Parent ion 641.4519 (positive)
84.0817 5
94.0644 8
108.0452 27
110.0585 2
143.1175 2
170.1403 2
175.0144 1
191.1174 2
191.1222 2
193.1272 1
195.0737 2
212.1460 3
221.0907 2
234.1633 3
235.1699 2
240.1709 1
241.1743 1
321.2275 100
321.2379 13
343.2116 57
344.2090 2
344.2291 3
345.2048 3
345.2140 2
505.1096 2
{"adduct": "[2M+H]+", "formula": "C17H28N4O2", "fragments": "321.2275 C17H29N4O2+; 108.0452 C6H6NO+; 94.0644 C6H8N+; 84.0817 C5H10N+", "diagnostic_ions": "84.0817 = tetrahydropyridinium (piperidine type)", "smiles": "CC(C)NC(=O)CN(C)C1CCN(C(=O)c2cccn2C)CC1", "instrument": "Bruker timsTOF Pro 2", "collision_energy": "stepped 20/40/60 eV", "ccs": "252.0"}
